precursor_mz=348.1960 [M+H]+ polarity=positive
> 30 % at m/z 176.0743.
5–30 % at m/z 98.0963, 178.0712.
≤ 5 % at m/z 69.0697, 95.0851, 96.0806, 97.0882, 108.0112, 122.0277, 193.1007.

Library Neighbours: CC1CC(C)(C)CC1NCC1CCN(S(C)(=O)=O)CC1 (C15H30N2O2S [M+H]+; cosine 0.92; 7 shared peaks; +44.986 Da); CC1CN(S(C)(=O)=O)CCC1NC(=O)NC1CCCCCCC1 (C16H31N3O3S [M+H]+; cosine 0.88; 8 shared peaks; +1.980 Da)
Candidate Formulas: C18H28F3NS (-2.1 ppm), C15H29N3O4S (+2.4 ppm), C11H28F2N5O3P (-3.1 ppm), C13H26FN7OS (-4.7 ppm), C15H26FN3O5 (+8.9 ppm); 34 CHNOPSFCl formulas within 10 ppm
Formula: C15H29N3O4S
Fragments: 176.0743 C7H14NO2S+; 108.0112 C2H6NO2S+; 98.0963 C6H12N+; 97.0882 C6H11N+; 96.0806 C6H10N+; 95.0851 C7H11+
Smiles: O=C(NCC1CCN(S(C)(=O)=O)CC1)NC1CCC(CO)CC1
Instrument: Bruker timsTOF Pro 2
Collision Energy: 40 eV
Ccs: 185.6
